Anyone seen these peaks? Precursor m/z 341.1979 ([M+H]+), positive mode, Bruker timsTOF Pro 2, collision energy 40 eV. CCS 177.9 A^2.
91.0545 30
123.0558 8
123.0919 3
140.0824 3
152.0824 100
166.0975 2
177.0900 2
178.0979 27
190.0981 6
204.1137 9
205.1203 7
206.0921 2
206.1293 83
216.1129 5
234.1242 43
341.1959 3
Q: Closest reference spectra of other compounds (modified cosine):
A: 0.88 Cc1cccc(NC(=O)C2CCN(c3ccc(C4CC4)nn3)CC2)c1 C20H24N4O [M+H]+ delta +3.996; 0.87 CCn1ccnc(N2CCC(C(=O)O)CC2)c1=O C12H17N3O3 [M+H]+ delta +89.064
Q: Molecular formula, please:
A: C19H24N4O2
Q: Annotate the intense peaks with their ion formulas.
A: 234.1242 C12H16N3O2+, 206.1293 C11H16N3O+, 178.0979 C9H12N3O+, 152.0824 C7H10N3O+, 91.0545 C7H7+
Q: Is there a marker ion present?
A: 91.0545 = benzyl/tropylium
Q: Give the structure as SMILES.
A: COc1cc(C)nc(N2CCC(C(=O)NCc3ccccc3)CC2)n1
